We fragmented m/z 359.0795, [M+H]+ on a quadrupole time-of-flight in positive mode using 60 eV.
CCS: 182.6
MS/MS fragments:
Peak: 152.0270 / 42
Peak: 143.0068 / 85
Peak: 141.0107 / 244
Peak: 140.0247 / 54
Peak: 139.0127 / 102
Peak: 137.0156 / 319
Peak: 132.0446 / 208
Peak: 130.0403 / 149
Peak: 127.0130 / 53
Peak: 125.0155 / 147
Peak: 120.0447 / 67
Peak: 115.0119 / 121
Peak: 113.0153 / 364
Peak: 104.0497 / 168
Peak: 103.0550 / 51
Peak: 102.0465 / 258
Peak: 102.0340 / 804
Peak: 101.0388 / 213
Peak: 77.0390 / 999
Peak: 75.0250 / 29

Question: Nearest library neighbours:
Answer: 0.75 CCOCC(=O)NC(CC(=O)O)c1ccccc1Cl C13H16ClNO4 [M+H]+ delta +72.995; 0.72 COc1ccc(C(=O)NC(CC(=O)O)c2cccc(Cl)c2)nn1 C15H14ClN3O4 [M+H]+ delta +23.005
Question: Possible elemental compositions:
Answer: C9H17F3O11 (-0.2 ppm), C18H15ClN2O4 (+0.5 ppm), C15H12FN6O2P (-5.9 ppm), C7H16ClF4N6O2P (+7.0 ppm), C13H11N8O3P (+8.5 ppm); 139 CHNOPSFCl formulas within 10 ppm
Question: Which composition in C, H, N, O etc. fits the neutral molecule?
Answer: C18H15ClN2O4
Question: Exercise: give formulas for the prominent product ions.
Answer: 113.0153 C6H6Cl+, 102.0340 C7H4N+, 77.0390 C6H5+
Question: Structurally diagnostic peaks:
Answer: 125.0155 = chlorobenzyl; 77.0390 = phenyl
Question: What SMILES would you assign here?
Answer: N#Cc1ccc(OCC(=O)NC(CC(=O)O)c2ccccc2Cl)cc1
